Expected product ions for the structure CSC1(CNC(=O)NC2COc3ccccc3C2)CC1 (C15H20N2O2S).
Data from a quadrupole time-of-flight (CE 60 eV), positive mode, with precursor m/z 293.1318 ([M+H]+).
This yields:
**LARGE [above 30% of base peak]** 73.0113 [C3H5S+] 77.0392 [C6H5+] 105.0704 [C8H9+]
**MEDIUM [5-30%]** 79.0548 [C6H7+] 101.0418 [C5H9S+] 103.0546 [C8H7+] 133.0649 [C9H9O+]
Ion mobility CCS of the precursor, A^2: 169.4
